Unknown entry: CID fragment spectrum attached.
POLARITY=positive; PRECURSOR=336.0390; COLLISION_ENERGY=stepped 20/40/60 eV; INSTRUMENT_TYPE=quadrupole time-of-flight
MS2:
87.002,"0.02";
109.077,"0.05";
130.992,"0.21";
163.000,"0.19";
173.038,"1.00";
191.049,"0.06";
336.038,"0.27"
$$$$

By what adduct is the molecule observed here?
[M+H]+
Assigned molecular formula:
C12H12ClF2N3O2S
Predicted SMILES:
CC(C)n1cnc(S(=O)(=O)Nc2cc(F)c(F)cc2Cl)c1
Proposed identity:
N-(2-chloro-4,5-difluorophenyl)-1-(propan-2-yl)-1H-imidazole-4-sulfonamide
